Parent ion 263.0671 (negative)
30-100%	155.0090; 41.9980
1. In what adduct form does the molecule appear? [M-H]-
2. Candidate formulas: C12H12N2O5 (-0.9 ppm), C8H16F3O4P (+2.1 ppm), C7H13ClN6O3 (+2.3 ppm), C5H15ClF2N6S (+3.1 ppm); 15 CHNOPSFCl formulas within 5 ppm
3. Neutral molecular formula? C12H12N2O5
4. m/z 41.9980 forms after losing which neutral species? C11H11NO4
5. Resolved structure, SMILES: O=C(O)C1CNC(=O)N1C(=O)OCc1ccccc1
6. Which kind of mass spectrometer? Orbitrap ID-X
7. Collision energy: NCE 20%
